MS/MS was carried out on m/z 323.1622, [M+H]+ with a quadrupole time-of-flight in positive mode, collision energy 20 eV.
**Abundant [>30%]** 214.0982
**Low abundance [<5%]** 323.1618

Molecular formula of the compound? C17H18N6O. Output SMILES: N#Cc1ccc(C(=O)N2CCCC2Cn2cc(C3CC3)nn2)nc1.
